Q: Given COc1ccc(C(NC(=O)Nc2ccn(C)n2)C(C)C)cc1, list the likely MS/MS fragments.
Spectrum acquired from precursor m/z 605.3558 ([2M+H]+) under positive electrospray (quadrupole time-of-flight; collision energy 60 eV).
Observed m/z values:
- dominant: 163.1121 [C11H15O+] 121.0650 [C8H9O+]
- intermediate: 135.0802 124.0507 [C5H6N3O+] 141.0782 [C5H9N4O+]
- minor: 109.0656 [C7H9O+] 134.0902 135.0853
